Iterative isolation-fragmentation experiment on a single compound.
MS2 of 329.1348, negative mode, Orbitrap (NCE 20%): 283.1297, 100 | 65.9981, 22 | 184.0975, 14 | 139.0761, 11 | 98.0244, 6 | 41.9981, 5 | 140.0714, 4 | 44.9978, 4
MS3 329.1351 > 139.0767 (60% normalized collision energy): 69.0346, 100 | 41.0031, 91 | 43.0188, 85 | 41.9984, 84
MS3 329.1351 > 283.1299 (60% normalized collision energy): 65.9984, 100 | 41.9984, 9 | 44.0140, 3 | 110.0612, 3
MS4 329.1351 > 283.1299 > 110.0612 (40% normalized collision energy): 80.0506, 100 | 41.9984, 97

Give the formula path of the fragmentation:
C14H21N2O7- -(C6H10N2O5)-> C8H11O2-
C14H21N2O7- -(CH2O2)-> C13H19N2O5- -(C7H11NO4)-> C6H8NO-
Q: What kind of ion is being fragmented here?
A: [M+HCOO]-
Q: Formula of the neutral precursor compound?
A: C13H20N2O5
Q: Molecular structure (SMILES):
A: COc1cc(C(=O)NC(CCO)C2CCOCC2)on1
